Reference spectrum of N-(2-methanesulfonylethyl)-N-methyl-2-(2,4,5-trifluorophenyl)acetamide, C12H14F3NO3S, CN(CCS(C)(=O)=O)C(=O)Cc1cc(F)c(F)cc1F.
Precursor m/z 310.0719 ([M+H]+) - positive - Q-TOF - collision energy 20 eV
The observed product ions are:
> 30 %: 138.0589
5–30 %: 140.0544, 145.0264, 310.0723
≤ 5 %: 230.0788
Collision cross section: 160.7
